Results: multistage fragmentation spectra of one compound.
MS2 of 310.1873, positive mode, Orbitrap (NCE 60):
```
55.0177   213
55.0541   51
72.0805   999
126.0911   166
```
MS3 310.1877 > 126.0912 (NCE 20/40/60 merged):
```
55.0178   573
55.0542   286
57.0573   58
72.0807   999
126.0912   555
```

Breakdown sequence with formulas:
C14H24N5O3+ -(C7H12N4O2)-> C7H12NO+
adduct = [M+H]+
formula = C14H23N5O3
smiles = CC(C)(CNC(=O)CCn1cc([N+](=O)[O-])cn1)N1CCCC1
